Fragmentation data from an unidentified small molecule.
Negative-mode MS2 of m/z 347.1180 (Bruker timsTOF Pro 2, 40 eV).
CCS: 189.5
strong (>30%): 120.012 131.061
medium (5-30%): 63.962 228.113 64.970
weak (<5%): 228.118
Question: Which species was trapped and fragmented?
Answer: [M-H]-
Question: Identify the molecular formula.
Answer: C16H20N4O3S
Question: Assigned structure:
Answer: Cc1ccc2ncc(C(=O)N3CCC(S(=O)(=O)NC4CC4)C3)n2c1
Question: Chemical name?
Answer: N-cyclopropyl-1-{6-methylimidazo[1,2-a]pyridine-3-carbonyl}pyrrolidine-3-sulfonamide
